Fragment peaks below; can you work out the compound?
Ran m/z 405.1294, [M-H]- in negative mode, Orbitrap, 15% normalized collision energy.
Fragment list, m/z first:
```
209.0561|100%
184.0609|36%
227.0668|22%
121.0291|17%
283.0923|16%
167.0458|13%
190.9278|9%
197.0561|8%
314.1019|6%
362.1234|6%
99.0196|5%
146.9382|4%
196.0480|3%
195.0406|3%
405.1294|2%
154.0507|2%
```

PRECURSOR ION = C19H21N2O8-
FRAGMENTS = 283.0923 C12H15N2O6-; 227.0668 C9H11N2O5-; 209.0561 C9H9N2O4-; 184.0609 C8H10NO4-; 121.0291 C7H5O2-
FORMULA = C19H22N2O8
CLASS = Benzoic acids and derivatives
GROUPS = ester, lactam, alcohol, benzene ring, piperazine
SMILES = C=C1CCOC2(C(O)C(C)(O)COC(=O)c3ccccc3)NC(=O)C1(O)NC2=O
NAME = Bicyclomycin benzoate
